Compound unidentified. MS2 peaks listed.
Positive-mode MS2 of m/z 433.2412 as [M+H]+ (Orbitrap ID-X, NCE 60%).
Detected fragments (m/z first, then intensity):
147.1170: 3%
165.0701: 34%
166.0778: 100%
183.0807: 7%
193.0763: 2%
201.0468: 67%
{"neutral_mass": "432.2332", "precursor_ion": "C28H34ClN2+", "formula": "C28H33ClN2", "rdbe": "13", "name": "Buclizine", "smiles": "CC(C)(C)c1ccc(CN2CCN(C(c3ccccc3)c3ccc(Cl)cc3)CC2)cc1"}
